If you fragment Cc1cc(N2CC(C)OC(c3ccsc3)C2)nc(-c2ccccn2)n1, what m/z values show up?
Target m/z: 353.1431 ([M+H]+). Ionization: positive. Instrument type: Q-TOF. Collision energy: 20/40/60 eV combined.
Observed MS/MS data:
353.1450 : 100 [C19H21N4OS+]; 295.1020 : 2 [C16H15N4S+]; 293.0871 : 6 [C16H13N4S+]; 278.0754 : 2 [C16H12N3S+]; 268.0914 : 12; 266.0757 : 3; 227.1303 : 15 [C13H15N4+]; 211.0990 : 2 [C12H11N4+]; 200.1170 : 3; 199.0996 : 3; 170.0722 : 3 [C10H8N3+]; 164.0543 : 2 [C9H10NS+]; 105.0458 : 6 [C6H5N2+]
